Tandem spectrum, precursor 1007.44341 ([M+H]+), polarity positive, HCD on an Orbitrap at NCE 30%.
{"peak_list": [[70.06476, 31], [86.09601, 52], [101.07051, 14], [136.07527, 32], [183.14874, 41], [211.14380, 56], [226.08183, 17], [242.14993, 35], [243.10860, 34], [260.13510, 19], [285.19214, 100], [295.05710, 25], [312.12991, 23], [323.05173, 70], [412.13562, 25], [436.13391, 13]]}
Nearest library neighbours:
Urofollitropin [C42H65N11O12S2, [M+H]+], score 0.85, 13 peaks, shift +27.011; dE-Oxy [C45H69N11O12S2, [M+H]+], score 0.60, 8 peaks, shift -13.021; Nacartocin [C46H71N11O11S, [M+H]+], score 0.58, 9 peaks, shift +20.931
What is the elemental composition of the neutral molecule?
C43H66N12O12S2
Formula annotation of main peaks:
285.19214 C13H25N4O3+; 242.14993 C11H20N3O3+; 136.07527 C8H10NO+; 86.09601 C5H12N+; 70.06476 C4H8N+
Identify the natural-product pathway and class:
Amino acids and Peptides / Oligopeptides
Groups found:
amide; lactam; phenol; primary amine; benzene ring; pyrrolidine
What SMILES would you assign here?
CCC(C)C1NC(=O)C(Cc2ccc(O)cc2)NC(=O)C(N)CSSCC(C(=O)N2CCCC2C(=O)NC(CC(C)C)C(=O)NCC(N)=O)NC(=O)C(CC(N)=O)NC(=O)C(CCC(N)=O)NC1=O
Name:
oxystin
